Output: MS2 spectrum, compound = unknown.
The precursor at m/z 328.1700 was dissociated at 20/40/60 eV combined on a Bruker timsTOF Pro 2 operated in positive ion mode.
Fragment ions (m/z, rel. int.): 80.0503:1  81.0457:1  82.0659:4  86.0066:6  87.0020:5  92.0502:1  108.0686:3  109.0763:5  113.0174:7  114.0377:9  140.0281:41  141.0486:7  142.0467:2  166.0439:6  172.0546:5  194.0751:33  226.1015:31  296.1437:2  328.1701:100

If [M+H]+ is correct, the neutral compound is 328.1700 - 1.0073 = 327.1627 Da.
Neutral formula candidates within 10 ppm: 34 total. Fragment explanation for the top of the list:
C15H25N3O3S +3.2 ppm, 92%
C14H27ClFNO4 +4.5 ppm, 74%
C13H27FNO5P +5.0 ppm, 74%
Fragment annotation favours C15H25N3O3S, with a +3.2 ppm error and RDBE of 5.
Observed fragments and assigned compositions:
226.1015 C10H16N3OS+, loss of C5H10O2
194.0751 C9H12N3S+, loss of C6H14O3
166.0439 C7H8N3S+, loss of C8H18O3
140.0281 C5H6N3S+, loss of C10H20O3
113.0174 C4H5N2S+, loss of C11H21NO3
Give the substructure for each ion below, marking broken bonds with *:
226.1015 *C1CCN(c2nc(CCOC)ns2)CC1
194.0751 *CCc1nsc(N2CCC(*)CC2)n1
166.0439 *c1nsc(N2CCC(*)CC2)n1
113.0174 *CCc1nsc(*)n1
So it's COCCc1nsc(N2CCC(OCC3CCCO3)CC2)n1, which fits C15H25N3O3S.
